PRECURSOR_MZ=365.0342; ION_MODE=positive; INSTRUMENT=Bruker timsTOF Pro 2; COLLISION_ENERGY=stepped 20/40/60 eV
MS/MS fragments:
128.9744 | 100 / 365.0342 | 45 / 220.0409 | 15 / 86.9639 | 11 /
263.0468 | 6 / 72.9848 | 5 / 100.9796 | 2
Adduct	[M+H]+
Precursor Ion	C14H13ClF3N2O2S+
Formula	C14H12ClF3N2O2S
Rdbe	8
Smiles	O=C(c1ccoc1Cl)N1CCCC(c2nc(C(F)(F)F)cs2)C1
